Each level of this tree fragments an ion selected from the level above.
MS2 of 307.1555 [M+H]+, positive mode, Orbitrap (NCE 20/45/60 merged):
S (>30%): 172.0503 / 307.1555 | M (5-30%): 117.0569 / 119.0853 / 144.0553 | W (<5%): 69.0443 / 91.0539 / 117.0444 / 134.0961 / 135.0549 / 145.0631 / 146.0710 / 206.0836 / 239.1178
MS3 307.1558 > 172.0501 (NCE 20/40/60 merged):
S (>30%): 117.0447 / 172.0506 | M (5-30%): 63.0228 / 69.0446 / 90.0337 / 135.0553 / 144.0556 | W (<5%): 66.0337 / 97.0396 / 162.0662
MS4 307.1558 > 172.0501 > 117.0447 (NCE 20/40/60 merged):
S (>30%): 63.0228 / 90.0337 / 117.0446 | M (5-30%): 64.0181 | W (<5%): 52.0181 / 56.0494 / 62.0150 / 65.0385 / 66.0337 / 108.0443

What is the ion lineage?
C18H19N4O+ -(C9H13N)-> C9H6N3O+ -(C2HNO)-> C7H5N2+
{"formula": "C18H18N4O", "smiles": "c1nc(-n2cccn2)ccc1C(=O)Nc1c(C)cc(C)cc1C"}
